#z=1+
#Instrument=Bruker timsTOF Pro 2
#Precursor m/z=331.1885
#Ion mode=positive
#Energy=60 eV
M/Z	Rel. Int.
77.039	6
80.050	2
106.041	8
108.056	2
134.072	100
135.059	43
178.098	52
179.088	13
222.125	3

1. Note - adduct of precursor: [M+H]+
2. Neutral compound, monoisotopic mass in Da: 330.1804
3. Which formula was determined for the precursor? C16H23N6O2+
4. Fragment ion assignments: 178.098 C9H12N3O+, 134.072 C7H8N3+, 106.041 C5H4N3+
5. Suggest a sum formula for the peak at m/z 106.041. C5H4N3+
6. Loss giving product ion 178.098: C7H11N3O
7. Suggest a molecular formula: C16H22N6O2
8. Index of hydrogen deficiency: 9
9. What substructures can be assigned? amide; pyrazole
10. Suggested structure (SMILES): CC1Cc2c(C(=O)NCCn3cnnc3C3CC3)n[nH]c2C(C)O1
